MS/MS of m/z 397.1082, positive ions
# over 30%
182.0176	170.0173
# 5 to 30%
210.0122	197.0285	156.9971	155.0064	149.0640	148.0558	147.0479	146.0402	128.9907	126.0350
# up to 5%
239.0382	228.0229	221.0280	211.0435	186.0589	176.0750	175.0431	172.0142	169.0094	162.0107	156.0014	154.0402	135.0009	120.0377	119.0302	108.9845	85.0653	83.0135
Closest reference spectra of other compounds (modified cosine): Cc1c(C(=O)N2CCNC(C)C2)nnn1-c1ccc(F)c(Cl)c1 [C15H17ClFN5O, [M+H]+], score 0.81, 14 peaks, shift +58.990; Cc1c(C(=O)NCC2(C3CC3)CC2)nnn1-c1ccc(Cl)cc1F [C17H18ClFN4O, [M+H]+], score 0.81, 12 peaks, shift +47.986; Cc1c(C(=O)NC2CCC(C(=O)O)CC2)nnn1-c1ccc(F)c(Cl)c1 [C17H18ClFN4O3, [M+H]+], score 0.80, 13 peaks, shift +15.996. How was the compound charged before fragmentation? [M+H]+. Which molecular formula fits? C17H18ClFN4O4. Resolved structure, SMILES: Cc1c(C(=O)N(CC(=O)O)C2CCOCC2)nnn1-c1ccc(F)c(Cl)c1. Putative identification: 2-{1-[1-(3-chloro-4-fluorophenyl)-5-methyl-1H-1,2,3-triazol-4-yl]-N-(oxan-4-yl)formamido}acetic acid. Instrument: Bruker timsTOF Pro 2. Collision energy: 60 eV. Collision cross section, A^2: 193.5.
